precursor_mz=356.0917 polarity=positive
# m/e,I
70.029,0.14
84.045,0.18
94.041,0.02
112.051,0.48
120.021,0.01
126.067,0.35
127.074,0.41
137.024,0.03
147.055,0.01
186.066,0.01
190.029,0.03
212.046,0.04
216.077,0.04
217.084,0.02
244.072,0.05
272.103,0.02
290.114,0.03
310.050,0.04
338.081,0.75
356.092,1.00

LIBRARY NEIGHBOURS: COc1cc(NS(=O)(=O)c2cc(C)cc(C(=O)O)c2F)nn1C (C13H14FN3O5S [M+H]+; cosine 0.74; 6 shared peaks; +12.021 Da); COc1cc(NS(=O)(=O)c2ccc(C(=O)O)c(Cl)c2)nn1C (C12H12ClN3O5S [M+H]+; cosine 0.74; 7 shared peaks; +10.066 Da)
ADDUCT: [M+H]+
CANDIDATE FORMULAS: C14H17N3O6S (+1.7 ppm), C15H18NO7P (+6.6 ppm), C12H16F3N3O4S (+8.6 ppm); 114 CHNOPSFCl formulas within 10 ppm
FORMULA: C14H17N3O6S
SMILES: CCOc1ccc(S(=O)(=O)Nc2cc(OC)n(C)n2)cc1C(=O)O
INSTRUMENT: Bruker timsTOF Pro 2
COLLISION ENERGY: stepped 20/40/60 eV
CCS: 180.2
